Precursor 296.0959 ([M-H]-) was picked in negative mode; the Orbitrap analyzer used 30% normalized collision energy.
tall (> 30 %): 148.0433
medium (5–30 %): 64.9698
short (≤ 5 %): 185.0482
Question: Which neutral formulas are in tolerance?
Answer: C14H19NO4S (-1.0 ppm), C12H13F2N5O2 (-1.9 ppm), C13H17FN3O2P (-3.6 ppm); 15 CHNOPSFCl formulas within 5 ppm
Question: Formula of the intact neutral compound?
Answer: C14H19NO4S
Question: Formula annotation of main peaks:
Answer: 148.0433 C5H10NO2S-; 64.9698 HO2S-
Question: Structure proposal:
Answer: C=CCC(C)NS(=O)(=O)c1cc(C(=O)O)cc(C)c1C
